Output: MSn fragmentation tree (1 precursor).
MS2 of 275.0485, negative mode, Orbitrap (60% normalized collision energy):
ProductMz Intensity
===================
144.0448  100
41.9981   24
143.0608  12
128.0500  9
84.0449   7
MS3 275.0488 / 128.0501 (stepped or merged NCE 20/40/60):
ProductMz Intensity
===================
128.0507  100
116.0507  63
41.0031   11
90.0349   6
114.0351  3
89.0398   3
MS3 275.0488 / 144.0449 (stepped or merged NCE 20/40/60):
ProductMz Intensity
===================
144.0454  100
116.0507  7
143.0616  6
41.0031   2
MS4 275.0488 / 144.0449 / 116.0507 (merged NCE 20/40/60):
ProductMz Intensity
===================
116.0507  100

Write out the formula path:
C13H11N2O3S-, minus C4H5NO3S gives C9H6N-
Adduct	[M-H]-
Formula	C13H12N2O3S
Smiles	O=C(NS(=O)(=O)c1cccc2ncccc12)C1CC1
